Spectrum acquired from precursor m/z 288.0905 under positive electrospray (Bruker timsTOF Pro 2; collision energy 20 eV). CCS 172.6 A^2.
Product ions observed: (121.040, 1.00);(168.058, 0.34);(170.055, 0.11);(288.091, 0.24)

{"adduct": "[M+H]+", "formula": "C15H14ClN3O", "smiles": "c1ccc(NC(=O)N2CCc3c(Cl)cccc3C2)cn1"}
